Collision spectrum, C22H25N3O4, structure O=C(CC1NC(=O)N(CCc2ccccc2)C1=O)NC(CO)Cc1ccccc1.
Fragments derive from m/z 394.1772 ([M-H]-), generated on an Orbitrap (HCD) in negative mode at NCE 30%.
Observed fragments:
59.0244|100 [CH3N2O-]; 96.0082|35 [C4H2NO2-]; 41.9979|24 [CNO-]; 217.0966|10 [C12H13N2O2-]; 163.0864|8 [C9H11N2O-]
113.0348|4 [C4H5N2O2-]; 193.0968|4 [C10H13N2O2-]; 71.0243|3 [C2H3N2O-]; 351.1691|3 [C21H23N2O3-]
